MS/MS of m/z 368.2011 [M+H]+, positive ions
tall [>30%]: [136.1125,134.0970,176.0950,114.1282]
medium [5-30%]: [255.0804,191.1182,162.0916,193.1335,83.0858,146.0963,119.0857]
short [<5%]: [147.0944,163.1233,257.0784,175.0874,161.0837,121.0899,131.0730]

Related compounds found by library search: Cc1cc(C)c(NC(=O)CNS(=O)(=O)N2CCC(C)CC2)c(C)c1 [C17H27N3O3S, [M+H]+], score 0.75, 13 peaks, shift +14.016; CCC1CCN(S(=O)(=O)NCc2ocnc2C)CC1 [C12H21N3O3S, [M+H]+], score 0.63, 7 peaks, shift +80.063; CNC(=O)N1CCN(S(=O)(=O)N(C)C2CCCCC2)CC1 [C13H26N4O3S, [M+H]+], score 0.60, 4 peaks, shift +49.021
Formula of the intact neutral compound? C18H29N3O3S
Formula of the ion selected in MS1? C18H30N3O3S+
Product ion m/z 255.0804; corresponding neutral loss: C7H15N
Which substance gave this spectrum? 2-{[cyclohexyl(methyl)sulfamoyl]amino}-N-(2,4,6-trimethylphenyl)acetamide
Proposed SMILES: Cc1cc(C)c(NC(=O)CNS(=O)(=O)N(C)C2CCCCC2)c(C)c1
Which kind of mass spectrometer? Bruker timsTOF Pro 2
CE: 40 eV
Collision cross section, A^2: 190.4
